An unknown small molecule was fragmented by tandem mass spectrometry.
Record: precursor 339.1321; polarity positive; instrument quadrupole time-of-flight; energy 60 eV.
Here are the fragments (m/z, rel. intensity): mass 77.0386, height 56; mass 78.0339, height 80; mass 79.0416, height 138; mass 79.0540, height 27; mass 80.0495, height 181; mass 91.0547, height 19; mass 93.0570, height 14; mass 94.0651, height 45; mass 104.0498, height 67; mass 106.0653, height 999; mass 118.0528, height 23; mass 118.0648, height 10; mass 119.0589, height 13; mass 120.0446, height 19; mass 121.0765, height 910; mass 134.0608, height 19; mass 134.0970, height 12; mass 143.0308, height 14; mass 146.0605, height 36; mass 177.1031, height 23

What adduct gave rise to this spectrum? [M+H]+
Give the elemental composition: C17H17F3N2O2
Structure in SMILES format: CC(Oc1ccccc1C(F)(F)F)C(=O)NC(C)c1cccnc1
